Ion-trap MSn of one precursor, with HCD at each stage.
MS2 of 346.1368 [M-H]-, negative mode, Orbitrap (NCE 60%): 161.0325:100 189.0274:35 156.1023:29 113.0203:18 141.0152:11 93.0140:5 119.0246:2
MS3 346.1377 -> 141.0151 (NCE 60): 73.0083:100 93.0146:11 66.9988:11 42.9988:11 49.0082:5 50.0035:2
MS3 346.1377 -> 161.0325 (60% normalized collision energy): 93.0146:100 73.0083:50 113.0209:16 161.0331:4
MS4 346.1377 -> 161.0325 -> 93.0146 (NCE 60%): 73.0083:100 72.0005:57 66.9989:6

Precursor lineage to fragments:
C15H19F3N3O3- -(C9H15NO3)-> C6H4F3N2-
1. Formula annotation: C15H20F3N3O3
2. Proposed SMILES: Cn1nc(C(F)(F)F)cc1CC(=O)N1CCCC(CCC(=O)O)C1
